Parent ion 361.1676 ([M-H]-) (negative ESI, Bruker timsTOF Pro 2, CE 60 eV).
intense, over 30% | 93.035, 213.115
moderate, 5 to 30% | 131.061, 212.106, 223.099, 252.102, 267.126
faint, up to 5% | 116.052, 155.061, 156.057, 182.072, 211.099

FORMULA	C21H22N4O2
SMILES	Cc1ccc(NC(=O)C(C)Oc2ccccc2)c(-c2nc(C3CC3)n[nH]2)c1
